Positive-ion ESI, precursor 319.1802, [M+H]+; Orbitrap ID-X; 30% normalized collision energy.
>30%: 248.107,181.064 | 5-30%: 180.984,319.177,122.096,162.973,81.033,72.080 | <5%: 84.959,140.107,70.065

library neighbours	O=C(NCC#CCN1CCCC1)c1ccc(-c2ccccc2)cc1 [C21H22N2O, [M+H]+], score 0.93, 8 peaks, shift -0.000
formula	C21H22N2O
precursor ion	C21H23N2O+
fragments	181.064 C13H9O+; 122.096 C8H12N+
smiles	c1(CC)nc2ccccc2c(C(=O)Nc2c(C)cccc2C)c1C
